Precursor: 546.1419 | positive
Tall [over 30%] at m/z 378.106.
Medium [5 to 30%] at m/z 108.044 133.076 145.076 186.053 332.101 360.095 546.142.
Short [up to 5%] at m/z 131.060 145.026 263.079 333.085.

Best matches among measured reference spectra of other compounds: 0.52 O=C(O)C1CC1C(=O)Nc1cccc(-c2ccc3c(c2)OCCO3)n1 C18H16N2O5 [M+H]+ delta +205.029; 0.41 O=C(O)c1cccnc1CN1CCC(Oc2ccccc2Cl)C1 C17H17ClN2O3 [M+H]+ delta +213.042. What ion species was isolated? [M+H]+. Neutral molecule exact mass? 545.1345. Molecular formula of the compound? C25H22F3N5O4S. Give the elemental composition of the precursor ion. C25H23F3N5O4S+. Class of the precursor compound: Pyridines and derivatives / Pyrazolylpyridines. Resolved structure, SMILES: Cc1c(-c2ccnn2C)cc(C(=O)NCc2ccc(S(C)(=O)=O)cn2)c(=O)n1-c1cccc(C(F)(F)F)c1. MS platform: Orbitrap ID-X, MSn scans merged into one pseudo-MS2. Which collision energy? stepped or merged NCE 20/30/40/60.
